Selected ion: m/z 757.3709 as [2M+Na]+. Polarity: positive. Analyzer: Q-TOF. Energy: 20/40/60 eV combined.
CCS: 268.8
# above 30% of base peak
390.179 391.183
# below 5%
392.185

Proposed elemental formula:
C21H25N3O3
